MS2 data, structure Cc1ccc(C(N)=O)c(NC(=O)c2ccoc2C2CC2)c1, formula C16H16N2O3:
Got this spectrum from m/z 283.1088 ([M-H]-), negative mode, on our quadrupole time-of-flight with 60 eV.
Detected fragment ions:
(79.018 4%),(104.049 10%),(106.066 41%),(130.053 4%),(131.061 100%),(194.084 3%),(195.068 4%),(196.063 3%),(209.072 3%),(209.085 3%),(222.076 3%),(235.089 3%)
Collision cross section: 182.3
